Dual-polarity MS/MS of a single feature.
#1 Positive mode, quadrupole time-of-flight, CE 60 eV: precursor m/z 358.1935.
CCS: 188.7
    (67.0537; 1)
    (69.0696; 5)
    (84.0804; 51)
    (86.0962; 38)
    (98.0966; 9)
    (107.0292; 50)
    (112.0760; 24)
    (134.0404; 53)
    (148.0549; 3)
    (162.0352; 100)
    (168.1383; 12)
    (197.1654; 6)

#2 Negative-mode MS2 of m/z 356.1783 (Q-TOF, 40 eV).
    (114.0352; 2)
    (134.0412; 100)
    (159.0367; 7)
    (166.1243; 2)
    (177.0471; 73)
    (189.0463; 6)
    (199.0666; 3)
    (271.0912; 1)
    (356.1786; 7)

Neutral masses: 357.1862 from 358.1935 as [M+H]+; 357.1856 from 356.1783 as [M-H]-.
1. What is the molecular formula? C20H24FN3O2
2. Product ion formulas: from the [M-H]- precursor, 199.0666 C12H8FN2-; 177.0471 C9H6FN2O-; 159.0367 C9H4FN2-; 134.0412 C8H5FN-
3. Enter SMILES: c1(F)ccc2[nH]c(C(=O)N3CCC(C(=O)N4CCCCC4)CC3)cc2c1
